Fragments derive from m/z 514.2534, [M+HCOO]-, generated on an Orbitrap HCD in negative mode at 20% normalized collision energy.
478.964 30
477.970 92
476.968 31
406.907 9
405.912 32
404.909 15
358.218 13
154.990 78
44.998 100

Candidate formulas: C24H34F3N3O3 (-0.1 ppm), C23H45Cl2NO2S (+0.8 ppm), C16H33F2N9O5 (-4.4 ppm); 55 CHNOPSFCl formulas within 5 ppm. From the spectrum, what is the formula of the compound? C24H34F3N3O3. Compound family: Carboxylic acids and derivatives / Amino acids, peptides, and analogues. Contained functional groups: amide; methoxy; secondary amine; pyridine; trifluoromethyl. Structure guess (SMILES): COC1COCCC1NC1CCC(C(=O)N2CCc3ncc(C(F)(F)F)cc3C2)(C(C)C)C1.
